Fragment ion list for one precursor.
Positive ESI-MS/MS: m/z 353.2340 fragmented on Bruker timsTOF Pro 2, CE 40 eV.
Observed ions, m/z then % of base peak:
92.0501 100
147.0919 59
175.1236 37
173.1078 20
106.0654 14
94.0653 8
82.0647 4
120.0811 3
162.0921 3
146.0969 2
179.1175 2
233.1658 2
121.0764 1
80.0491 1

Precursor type [M+H]+; M(neutral) = 353.2340 - 1.0073 = 352.2267 Da.
Searched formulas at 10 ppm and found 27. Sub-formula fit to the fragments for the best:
C21H28N4O +1.2 ppm, 97%
C18H29FN4O2 -2.1 ppm, 98%
C19H33N2O2P -3.5 ppm, 97%
C14H25FN10 +5.5 ppm, 96%
C18H32N4OS -8.4 ppm, 97%
In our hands C21H28N4O and C18H29FN4O2 covered the product ions equally; we went with C21H28N4O (+1.2 ppm, RDBE 10).
Formulas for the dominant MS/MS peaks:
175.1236 C11H15N2+, loss of C10H14N2O
173.1078 C11H13N2+, loss of C10H16N2O
147.0919 C9H11N2+, loss of C12H18N2O
106.0654 C7H8N+, loss of C14H21N3O
92.0501 C6H6N+, loss of C15H23N3O
The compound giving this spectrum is 1-[(pyridin-3-yl)methyl]-N-[(2R,3S)-2-(pyridin-4-yl)oxan-3-yl]piperidin-4-amine, C21H28N4O, SMILES c1cncc(CN2CCC(NC3CCCOC3c3ccncc3)CC2)c1.
